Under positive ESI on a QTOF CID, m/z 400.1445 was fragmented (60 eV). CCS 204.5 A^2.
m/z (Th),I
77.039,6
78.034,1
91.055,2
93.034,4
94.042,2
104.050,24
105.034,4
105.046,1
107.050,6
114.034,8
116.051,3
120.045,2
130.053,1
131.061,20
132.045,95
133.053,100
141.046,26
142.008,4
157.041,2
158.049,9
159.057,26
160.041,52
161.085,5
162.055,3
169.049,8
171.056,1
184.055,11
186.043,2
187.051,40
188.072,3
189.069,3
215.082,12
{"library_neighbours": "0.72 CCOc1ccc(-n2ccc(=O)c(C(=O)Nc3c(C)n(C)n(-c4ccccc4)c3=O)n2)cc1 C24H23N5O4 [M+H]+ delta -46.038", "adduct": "[M+H]+", "neutral_mass": "399.1365", "formula": "C19H21N5O3S", "diagnostic_ions": "77.039 = phenyl", "rdbe": "12", "name": "1-(4-ethoxyphenyl)-N-[5-(2-methylpropyl)-1,3,4-thiadiazol-2-yl]-4-oxo-1,4-dihydropyridazine-3-carboxamide", "smiles": "CCOc1ccc(-n2ccc(=O)c(C(=O)Nc3nnc(CC(C)C)s3)n2)cc1"}
